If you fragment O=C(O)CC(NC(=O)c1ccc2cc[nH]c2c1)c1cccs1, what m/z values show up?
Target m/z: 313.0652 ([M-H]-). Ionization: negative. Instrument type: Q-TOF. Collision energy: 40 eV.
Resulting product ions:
<mz>159.0561 116.0508 253.0434 141.0451 109.0108 185.0729 115.0442 82.9946</mz>
<rel>100 25 12 9 7 6 3 3</rel>
<annotation>"C9H7N2O-" "C8H6N-" "C14H9N2OS-" "C9H5N2-" "C6H5S-" "C11H9N2O-" "C8H5N-" "C4H3S-"</annotation>
Collision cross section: 193.4
